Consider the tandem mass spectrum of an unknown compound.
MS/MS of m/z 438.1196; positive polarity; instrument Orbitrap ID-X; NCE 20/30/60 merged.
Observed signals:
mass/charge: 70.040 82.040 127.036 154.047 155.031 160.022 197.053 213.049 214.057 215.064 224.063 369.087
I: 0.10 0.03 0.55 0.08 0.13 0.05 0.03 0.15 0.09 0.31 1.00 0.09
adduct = [M+H]+
formula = C22H17F2N5OS
smiles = CC(c1nc(-c2ccc(C#N)cc2)cs1)C(O)(Cn1cncn1)c1ccc(F)cc1F
name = Ravuconazole
